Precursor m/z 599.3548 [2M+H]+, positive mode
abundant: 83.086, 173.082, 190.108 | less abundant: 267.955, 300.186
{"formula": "C16H21N5O", "smiles": "n1cc(C#N)ncc1NC1CCN(C(=O)C2CCCCC2)C1", "instrument": "Bruker timsTOF Pro 2", "collision_energy": "60 eV", "ccs": "287.6"}
